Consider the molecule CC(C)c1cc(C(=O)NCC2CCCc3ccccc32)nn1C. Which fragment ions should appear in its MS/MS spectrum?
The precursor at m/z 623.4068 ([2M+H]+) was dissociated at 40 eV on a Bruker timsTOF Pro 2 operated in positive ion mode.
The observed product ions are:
312.2072 / 100
145.1019 / 14
151.0875 / 11
168.1136 / 6
